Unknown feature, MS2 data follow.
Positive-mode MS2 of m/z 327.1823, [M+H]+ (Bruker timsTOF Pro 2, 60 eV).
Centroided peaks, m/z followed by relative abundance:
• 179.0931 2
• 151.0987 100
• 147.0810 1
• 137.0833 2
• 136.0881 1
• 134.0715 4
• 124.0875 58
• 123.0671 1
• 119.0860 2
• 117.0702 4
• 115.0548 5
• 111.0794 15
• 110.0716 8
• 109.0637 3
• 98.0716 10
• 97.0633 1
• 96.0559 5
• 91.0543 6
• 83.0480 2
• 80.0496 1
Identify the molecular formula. C18H22N4O2
SMILES: CCc1nnc2n1CCN(C(=O)COc1ccc3c(c1)CCC3)C2
